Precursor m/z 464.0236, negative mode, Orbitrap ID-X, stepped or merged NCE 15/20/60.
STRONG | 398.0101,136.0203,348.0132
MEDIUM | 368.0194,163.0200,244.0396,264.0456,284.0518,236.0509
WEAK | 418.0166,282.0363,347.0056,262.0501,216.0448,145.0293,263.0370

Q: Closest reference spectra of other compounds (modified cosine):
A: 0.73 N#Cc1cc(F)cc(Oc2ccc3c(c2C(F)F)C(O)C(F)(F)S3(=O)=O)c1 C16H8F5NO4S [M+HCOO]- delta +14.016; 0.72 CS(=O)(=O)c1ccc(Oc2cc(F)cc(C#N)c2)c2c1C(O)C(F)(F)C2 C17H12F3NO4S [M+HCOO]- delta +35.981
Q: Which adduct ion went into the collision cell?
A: [M+HCOO]-
Q: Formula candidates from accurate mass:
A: C14H14FN3O7S2 (-0.8 ppm), C17H10F5NO4S (+0.8 ppm), C12H17Cl2F5NO3P (+2.6 ppm), C10H14ClF4NO10 (+2.8 ppm), C14H18Cl2F3N3S2 (-4.1 ppm); 129 CHNOPSFCl formulas within 5 ppm
Q: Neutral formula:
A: C17H10F5NO4S
Q: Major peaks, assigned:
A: 418.0166 C17H9F5NO4S-; 284.0518 C16H8F2NO2-; 282.0363 C16H6F2NO2-; 163.0200 C9H4FO2-; 136.0203 C7H3FNO-
Q: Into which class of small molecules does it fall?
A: Ethers
Q: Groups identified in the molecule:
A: sulfone, alcohol, nitrile, benzene ring, aryl fluoride
Q: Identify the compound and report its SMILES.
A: O=S(=O)(c1ccc(Oc2cc(F)cc(C#N)c2)c2c1C(O)C(F)(F)C2)C(F)F
Q: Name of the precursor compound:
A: (Rac)-PT2399
